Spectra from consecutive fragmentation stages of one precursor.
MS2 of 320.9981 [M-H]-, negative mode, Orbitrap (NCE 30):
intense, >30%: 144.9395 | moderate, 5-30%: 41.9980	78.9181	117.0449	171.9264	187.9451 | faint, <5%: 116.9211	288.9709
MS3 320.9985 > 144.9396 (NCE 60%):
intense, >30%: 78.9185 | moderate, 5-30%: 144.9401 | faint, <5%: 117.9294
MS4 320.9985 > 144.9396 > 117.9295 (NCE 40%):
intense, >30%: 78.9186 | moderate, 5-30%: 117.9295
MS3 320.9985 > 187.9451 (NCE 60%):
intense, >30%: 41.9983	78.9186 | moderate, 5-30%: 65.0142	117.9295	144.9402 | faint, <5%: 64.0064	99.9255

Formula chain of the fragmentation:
C12H10BrN4O2- -(C9H8N2O2)-> C3H2BrN2- -(CHN)-> C2HBrN-
C12H10BrN4O2- -(C8H7NO)-> C4H3BrN3O-
formula	C12H11BrN4O2
smiles	COc1ccccc1C=NNC(=O)c1[nH]ncc1Br
